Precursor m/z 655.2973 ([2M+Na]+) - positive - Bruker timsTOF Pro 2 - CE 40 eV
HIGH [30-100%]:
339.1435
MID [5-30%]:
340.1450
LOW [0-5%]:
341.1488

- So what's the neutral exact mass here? 316.1535
- Assigned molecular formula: C16H20N4O3
- double_bond_equivalents: 9
